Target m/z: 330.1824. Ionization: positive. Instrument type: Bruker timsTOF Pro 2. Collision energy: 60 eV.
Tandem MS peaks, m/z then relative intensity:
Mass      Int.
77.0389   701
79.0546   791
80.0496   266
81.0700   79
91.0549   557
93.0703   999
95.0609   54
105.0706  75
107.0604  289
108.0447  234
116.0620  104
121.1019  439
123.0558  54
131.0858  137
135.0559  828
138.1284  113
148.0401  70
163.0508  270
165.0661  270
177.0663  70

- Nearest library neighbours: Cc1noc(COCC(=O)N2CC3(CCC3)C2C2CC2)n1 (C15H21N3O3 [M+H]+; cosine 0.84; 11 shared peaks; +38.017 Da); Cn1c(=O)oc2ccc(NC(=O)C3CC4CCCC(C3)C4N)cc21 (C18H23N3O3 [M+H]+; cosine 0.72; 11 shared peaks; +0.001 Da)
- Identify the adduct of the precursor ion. [M+H]+
- Possible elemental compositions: C18H23N3O3 (+3.6 ppm), C18H23F4N (-4.7 ppm), C14H29ClFNO4 (-5.4 ppm), C13H23F4N3O2 (+7.5 ppm); 34 CHNOPSFCl formulas within 10 ppm
- Which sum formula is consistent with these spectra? C18H23N3O3
- Key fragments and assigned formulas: 135.0559 C7H7N2O+; 93.0703 C7H9+; 91.0549 C7H7+; 79.0546 C6H7+; 77.0389 C6H5+
- Substructure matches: amide; lactam; primary amine; benzene ring
- Elucidated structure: NC1C2CCCC1CC(C(=O)Nc1ccc3c(c1)OCC(=O)N3)C2
